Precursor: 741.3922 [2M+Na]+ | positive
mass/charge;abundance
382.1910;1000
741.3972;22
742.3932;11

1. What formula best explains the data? C20H26FN3O2
2. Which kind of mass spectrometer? Bruker timsTOF Pro 2
3. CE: 20 eV
4. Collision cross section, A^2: 281.9
